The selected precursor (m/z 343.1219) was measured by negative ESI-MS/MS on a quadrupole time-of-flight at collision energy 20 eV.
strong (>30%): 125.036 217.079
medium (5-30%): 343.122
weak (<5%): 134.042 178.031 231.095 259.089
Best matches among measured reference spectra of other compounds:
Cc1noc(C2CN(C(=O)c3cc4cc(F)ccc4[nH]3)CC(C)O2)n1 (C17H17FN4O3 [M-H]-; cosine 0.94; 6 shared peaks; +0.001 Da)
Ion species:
[M-H]-
So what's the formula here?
C17H17FN4O3
What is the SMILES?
Cc1noc(C2CN(C(=O)c3cc4c(F)cccc4[nH]3)CC(C)O2)n1
